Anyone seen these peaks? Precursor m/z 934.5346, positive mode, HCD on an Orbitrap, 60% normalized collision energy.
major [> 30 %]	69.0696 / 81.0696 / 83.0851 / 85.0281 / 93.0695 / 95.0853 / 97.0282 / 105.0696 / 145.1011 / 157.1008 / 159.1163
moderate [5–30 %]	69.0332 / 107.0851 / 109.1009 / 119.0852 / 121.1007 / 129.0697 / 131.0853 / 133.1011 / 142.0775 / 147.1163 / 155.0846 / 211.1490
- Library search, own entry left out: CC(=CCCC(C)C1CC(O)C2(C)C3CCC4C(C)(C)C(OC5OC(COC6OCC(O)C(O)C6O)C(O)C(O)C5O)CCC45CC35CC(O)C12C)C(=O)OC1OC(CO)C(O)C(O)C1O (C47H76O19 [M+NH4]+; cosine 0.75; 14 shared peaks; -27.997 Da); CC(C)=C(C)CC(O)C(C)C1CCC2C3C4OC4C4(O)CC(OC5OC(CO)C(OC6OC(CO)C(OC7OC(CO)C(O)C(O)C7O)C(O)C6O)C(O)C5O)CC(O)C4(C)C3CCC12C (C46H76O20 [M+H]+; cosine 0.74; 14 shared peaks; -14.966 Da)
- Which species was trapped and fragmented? [M+NH4]+
- Give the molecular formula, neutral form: C46H76O18
- Molecule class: Steroidal glycosides
- Give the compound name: challenge-130
- What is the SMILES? CC(C)=C(C)CC(OC1OC(CO)C(O)C(O)C1O)C(C)C1CCC2C3CC=C4CC(OC5OC(COC6OC(CO)C(O)C(O)C6O)C(O)C(O)C5O)CC(O)C4(C)C3CCC12C
